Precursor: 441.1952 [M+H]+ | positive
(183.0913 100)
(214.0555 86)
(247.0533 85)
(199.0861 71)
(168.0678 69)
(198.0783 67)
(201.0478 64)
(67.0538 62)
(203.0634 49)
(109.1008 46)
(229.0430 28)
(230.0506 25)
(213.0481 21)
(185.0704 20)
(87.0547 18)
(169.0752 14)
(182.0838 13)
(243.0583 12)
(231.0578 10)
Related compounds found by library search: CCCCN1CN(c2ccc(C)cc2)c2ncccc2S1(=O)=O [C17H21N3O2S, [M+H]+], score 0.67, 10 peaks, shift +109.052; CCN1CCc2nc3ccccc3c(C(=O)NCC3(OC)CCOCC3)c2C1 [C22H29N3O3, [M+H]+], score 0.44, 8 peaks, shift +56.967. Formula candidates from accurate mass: C14H32Cl2F2N6O3 (-0.4 ppm), C23H28N4O3S (-0.7 ppm), C31H24N2O (-2.1 ppm), C20H34F2O4S2 (+2.9 ppm); 90 CHNOPSFCl formulas within 5 ppm. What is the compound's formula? C23H28N4O3S. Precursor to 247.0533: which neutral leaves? C11H18N2O. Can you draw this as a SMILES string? Cc1ccc(N2CN(CC(=O)NCCC3=CCCCC3)S(=O)(=O)c3cccnc32)cc1. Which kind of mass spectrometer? Orbitrap ID-X. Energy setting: NCE 60.
